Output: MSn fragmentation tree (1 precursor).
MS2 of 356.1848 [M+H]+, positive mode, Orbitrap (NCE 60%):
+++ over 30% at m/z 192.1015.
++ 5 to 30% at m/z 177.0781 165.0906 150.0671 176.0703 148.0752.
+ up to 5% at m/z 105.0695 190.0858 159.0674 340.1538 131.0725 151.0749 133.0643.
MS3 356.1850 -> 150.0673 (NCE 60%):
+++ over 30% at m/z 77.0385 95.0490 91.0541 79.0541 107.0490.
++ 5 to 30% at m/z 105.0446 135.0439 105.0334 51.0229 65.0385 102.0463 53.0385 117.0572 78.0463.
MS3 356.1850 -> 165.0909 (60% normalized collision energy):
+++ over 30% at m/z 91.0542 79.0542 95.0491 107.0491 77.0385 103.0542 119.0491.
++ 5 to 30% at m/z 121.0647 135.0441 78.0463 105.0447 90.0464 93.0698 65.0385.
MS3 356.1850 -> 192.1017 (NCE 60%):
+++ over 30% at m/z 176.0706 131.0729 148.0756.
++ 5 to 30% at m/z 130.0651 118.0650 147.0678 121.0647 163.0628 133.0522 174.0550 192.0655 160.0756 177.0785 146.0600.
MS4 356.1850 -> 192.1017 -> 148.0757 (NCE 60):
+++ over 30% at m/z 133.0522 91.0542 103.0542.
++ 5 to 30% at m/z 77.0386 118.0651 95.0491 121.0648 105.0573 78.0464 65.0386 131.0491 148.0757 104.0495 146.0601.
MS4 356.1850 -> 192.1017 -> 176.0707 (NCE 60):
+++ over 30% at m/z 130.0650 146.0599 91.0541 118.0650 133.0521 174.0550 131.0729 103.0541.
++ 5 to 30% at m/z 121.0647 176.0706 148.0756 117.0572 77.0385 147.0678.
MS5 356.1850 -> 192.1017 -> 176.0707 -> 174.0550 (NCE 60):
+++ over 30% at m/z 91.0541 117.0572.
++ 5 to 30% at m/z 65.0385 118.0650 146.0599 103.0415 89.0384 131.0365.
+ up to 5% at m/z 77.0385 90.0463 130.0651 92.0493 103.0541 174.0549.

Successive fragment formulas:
C21H26NO4+ -(C12H16NO2)-> C9H10O2+
C21H26NO4+ -(C11H13NO2)-> C10H13O2+
C21H26NO4+ -(C10H12O2)-> C11H14NO2+ -(C2H4O)-> C9H10NO+
C21H26NO4+ -(C10H12O2)-> C11H14NO2+ -(CH4)-> C10H10NO2+ -(H2)-> C10H8NO2+
FORMULA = C21H25NO4
SMILES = COc1ccc2c(c1OC)CN1CCc3cc(OC)c(OC)cc3C1C2
NAME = D-Tetrahydropalmatine
